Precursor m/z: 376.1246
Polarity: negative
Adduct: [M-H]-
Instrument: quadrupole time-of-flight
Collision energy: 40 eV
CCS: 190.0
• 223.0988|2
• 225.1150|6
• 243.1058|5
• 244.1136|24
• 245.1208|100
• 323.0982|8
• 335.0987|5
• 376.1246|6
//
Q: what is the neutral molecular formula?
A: C17H20FN5O2S
Q: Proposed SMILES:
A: N#CCCCS(=O)(=O)Nc1ccc(F)c(-c2nnc3n2CCCCC3)c1
Q: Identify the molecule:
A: 3-cyano-N-(4-fluoro-3-{5H,6H,7H,8H,9H-[1,2,4]triazolo[4,3-a]azepin-3-yl}phenyl)propane-1-sulfonamide
